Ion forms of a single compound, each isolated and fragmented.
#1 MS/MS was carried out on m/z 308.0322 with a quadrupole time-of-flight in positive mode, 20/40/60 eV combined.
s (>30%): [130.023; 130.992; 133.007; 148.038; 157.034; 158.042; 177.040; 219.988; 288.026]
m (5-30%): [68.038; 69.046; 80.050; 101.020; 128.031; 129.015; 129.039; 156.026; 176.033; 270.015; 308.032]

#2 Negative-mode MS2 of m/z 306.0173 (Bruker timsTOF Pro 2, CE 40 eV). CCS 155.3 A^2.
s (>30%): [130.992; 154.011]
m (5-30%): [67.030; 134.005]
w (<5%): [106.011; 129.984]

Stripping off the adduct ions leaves 307.0249 from 308.0322 as [M+H]+; 307.0246 from 306.0173 as [M-H]-.
FORMULA	C10H8F3N3O3S
FRAGMENTS	from the [M-H]- precursor, 154.011 C7H2F2NO-; 134.005 C7HFNO-; 130.992 C3H3N2O2S-; 129.984 C3H2N2O2S-; 67.030 C3H3N2-
SMILES	O=S(=O)(Nc1cc(C(F)(F)F)ccc1O)c1cn[nH]c1
